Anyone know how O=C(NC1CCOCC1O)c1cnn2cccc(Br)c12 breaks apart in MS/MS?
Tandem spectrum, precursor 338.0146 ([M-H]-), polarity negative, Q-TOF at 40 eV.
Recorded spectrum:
30-100% | 78.9187
5-30% | 157.0286	194.9566
0-5% | 86.0248
CCS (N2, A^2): 166.7
